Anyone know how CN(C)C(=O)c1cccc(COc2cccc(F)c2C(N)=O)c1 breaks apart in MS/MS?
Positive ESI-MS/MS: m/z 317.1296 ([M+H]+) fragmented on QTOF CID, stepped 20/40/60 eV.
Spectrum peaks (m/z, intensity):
above 30% of base peak: 91.0548 [C7H7+], 119.0499, 162.0920
below 5%: 65.0390, 90.0469 [C7H6+], 179.1188, 317.1290 [C17H18FN2O3+]
CCS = 165.3
